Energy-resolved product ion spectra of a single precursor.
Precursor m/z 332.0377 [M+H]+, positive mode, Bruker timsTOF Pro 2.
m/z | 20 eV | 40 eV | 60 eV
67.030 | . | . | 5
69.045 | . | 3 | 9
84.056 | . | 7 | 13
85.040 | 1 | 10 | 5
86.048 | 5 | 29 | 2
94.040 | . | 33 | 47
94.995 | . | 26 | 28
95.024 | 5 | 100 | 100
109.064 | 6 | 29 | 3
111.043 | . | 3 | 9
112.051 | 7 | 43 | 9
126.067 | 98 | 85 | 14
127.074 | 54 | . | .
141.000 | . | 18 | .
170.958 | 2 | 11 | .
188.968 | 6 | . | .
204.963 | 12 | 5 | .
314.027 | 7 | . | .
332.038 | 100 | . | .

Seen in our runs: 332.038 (C11H14N3O5S2+) tops the low-energy scan, 95.024 (C4H3N2O+) tops the high-energy scan.
Base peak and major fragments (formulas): 204.963 C6H5O4S2+; 170.958 C6H3O2S2+; 141.000 C6H5O2S+; 126.067 C5H8N3O+; 112.051 C4H6N3O+; 95.024 C4H3N2O+; 94.995 C5H3S+; 94.040 C4H4N3+. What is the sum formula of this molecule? C11H13N3O5S2. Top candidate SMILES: O(C)c1nn(C)cc1NS(=O)(=O)c1cc(C)c(C(=O)O)s1.
